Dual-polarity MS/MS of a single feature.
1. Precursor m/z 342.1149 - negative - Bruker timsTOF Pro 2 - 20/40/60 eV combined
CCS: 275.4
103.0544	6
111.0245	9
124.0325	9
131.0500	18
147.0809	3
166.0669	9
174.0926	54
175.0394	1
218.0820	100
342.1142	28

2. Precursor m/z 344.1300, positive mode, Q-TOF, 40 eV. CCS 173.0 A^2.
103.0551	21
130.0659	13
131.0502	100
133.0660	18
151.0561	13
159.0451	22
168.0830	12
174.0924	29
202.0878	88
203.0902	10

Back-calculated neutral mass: 343.1222 from 342.1149 as [M-H]-; 343.1227 from 344.1300 as [M+H]+.
FORMULA	C19H18FNO4
FRAGMENTS	from the [M+H]+ precursor, 168.0830 C9H11FNO+; 151.0561 C9H8FO+
SMILES	O=C(O)c1ccccc1CCC(=O)N1CCOc2cccc(F)c2C1
NAME	2-[3-(6-fluoro-2,3,4,5-tetrahydro-1,4-benzoxazepin-4-yl)-3-oxopropyl]benzoic acid
